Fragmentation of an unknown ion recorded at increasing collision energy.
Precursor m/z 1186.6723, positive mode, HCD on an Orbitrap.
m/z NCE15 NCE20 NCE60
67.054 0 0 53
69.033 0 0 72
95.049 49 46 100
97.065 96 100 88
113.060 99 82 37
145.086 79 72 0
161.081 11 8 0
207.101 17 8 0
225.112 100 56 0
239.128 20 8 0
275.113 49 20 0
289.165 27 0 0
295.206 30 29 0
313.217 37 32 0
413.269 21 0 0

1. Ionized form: [M+NH4]+
2. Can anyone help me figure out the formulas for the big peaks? 413.269 C26H37O4+; 313.217 C21H29O2+; 275.113 C12H19O7+; 113.060 C6H9O2+; 97.065 C6H9O+; 95.049 C6H7O+; 69.033 C4H5O+; 67.054 C5H7+
3. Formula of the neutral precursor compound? C60H96O22
4. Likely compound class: Lipids and lipid-like molecules / Steroids and steroid derivatives
5. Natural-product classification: Terpenoids; Steroids
6. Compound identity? Hoodigoside I
7. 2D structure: CC=C(C)C(=O)OC1CC2C(CC=C3CC(OC4CC(OC)C(OC5CC(OC)C(OC6CC(OC)C(OC7CC(OC)C(OC8OC(CO)C(O)C(O)C8O)C(C)O7)C(C)O6)C(C)O5)C(C)O4)CCC32C)C2(O)CCC(C(C)=O)C12C
